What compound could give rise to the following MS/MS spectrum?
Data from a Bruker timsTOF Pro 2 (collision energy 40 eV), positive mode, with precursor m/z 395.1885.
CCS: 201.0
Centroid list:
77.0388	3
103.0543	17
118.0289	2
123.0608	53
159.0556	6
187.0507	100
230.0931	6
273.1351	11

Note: [M+H]+ assumed; M = 395.1885 - 1.0073 = 394.1812 Da.
Within 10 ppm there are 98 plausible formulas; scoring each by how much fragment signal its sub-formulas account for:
C15H23FN10S +0.1 ppm, 100%
C17H26F4N4S -0.5 ppm, 100%
C19H24F2N4O3 -1.1 ppm, 100%
C22H23FN4O2 +1.8 ppm, 100%
C14H22N10O4 -3.4 ppm, 100%
Candidates C22H23FN4O2 and C14H22N10O4 share identical fragment coverage; final call C22H23FN4O2 (+1.8 ppm, RDBE 13).
With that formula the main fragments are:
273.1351 C14H17N4O2+, loss of C8H7F
230.0931 C12H12N3O2+, loss of C10H12FN
187.0507 C10H7N2O2+, loss of C12H17FN2
159.0556 C9H7N2O+, loss of C13H17FN2O
123.0608 C8H8F+, loss of C14H16N4O2
103.0543 C8H7+, loss of C14H17FN4O2
Substructures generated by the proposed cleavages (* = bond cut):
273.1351 *N1CCN(C(=O)c2cccc(-c3nnc(C)o3)c2)CC1
187.0507 *C(=O)c1cccc(-c2nnc(C)o2)c1
159.0556 *c1cccc(-c2nnc(C)o2)c1
123.0608 *C(C)c1cccc(F)c1
So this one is 1-[1-(3-fluorophenyl)ethyl]-4-[3-(5-methyl-1,3,4-oxadiazol-2-yl)benzoyl]piperazine, C22H23FN4O2, with SMILES c1c(F)cccc1C(C)N1CCN(C(=O)c2cccc(-c3nnc(C)o3)c2)CC1.
